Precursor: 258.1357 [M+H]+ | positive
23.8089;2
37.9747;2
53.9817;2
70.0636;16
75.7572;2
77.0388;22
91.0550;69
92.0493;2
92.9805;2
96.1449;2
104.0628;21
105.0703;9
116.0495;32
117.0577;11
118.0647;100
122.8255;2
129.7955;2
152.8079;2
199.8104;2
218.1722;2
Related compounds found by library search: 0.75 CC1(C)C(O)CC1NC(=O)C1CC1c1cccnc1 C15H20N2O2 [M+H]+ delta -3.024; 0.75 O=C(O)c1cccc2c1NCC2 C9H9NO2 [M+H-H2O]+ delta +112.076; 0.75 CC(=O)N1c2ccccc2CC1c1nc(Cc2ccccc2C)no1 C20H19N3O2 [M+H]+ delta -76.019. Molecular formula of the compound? C13H15N5O. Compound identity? N-cyclopropyl-2-[5-(4-methylphenyl)-2H-1,2,3,4-tetrazol-2-yl]acetamide. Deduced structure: Cc1ccc(-c2nnn(CC(=O)NC3CC3)n2)cc1. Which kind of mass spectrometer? Bruker timsTOF Pro 2. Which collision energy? 60 eV. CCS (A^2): 162.3.
